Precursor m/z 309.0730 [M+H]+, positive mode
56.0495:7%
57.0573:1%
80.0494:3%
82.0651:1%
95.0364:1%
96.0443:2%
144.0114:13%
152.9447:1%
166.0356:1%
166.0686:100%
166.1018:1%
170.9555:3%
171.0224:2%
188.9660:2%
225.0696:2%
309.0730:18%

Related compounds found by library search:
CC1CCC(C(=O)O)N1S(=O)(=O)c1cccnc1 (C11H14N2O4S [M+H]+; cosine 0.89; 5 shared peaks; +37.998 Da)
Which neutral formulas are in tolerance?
C10H13FN2O8 (+0.4 ppm), C8H15F3N2O5S (+1.1 ppm), C14H16N2O2S2 (+1.3 ppm); 40 CHNOPSFCl formulas within 5 ppm
Which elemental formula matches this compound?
C14H16N2O2S2
Which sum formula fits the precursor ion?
C14H17N2O2S2+
What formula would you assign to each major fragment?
166.0686 C9H12NS+; 144.0114 C5H6NO2S+; 80.0494 C5H6N+; 56.0495 C3H6N+
Canonical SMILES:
O=S(=O)(c1cccnc1)N1CCC(c2ccsc2)CC1
MS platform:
Orbitrap ID-X
Which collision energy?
NCE 30
